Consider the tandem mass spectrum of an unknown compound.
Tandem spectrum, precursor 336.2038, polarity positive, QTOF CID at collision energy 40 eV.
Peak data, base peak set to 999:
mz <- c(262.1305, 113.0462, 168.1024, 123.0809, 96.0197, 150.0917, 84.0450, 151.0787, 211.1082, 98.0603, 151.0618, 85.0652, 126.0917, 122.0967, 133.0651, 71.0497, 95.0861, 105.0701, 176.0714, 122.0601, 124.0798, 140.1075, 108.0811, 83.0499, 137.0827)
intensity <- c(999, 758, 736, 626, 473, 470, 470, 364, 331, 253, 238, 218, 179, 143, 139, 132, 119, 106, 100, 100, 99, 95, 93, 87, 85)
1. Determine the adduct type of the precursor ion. [M+H]+
2. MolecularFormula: C16H25N5O3
3. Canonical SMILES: CC(C)(C)n1cnc(C(=O)NC2CCC(=O)NC2C2CCCO2)n1
4. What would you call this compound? 1-tert-butyl-N-[6-oxo-2-(oxolan-2-yl)piperidin-3-yl]-1H-1,2,4-triazole-3-carboxamide
